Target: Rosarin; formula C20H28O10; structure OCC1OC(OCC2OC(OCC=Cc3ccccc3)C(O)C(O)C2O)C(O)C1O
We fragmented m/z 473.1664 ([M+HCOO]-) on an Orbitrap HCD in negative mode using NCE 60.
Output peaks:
44.998 , 100 CHO2- | 59.013 , 48 C2H3O2- | 71.013 , 52 C3H3O2- | 73.029 , 13 C3H5O2- | 83.013 , 6 C4H3O2- | 85.029 , 20 C4H5O2- | 89.024 , 13 C3H5O3- | 99.008 , 5 C4H3O3- | 101.024 , 18 C4H5O3- | 113.024 , 16 C5H5O3- | 125.024 , 10 C6H5O3- | 133.065 , 4 C9H9O-
